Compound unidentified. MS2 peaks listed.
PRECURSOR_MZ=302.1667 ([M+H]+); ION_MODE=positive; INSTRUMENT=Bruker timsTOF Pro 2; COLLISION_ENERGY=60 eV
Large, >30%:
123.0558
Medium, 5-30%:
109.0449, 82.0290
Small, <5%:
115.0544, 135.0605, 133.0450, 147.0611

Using [M+H]+, the arithmetic 302.1667 - 1.0073 gives 301.1594 Da for M.
The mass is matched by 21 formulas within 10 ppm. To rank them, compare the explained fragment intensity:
C17H20FN3O +1.3 ppm, 100%
C14H21F2N3O2 -2.5 ppm, 92%
C14H24FN3OS -9.9 ppm, 92%
C9H19N9O3 -5.5 ppm, 85%
Most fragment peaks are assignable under C17H20FN3O, so it is kept (+1.3 ppm, RDBE 9).
Explaining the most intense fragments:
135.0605 C9H8F+, loss of C8H13N3O
123.0558 C6H7N2O+, loss of C11H14FN
115.0544 C9H7+, loss of C8H14FN3O
109.0449 C7H6F+, loss of C10H15N3O; fluorobenzyl
82.0290 C4H4NO+, loss of C13H17FN2
Cleavage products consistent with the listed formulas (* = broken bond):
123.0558 *C(=O)c1cn(C)nc1C
109.0449 *Cc1cc(F)ccc1*
The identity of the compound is Cc1nn(C)cc1C(=O)N1C(C)Cc2cc(F)ccc2C1C, formula C17H20FN3O.
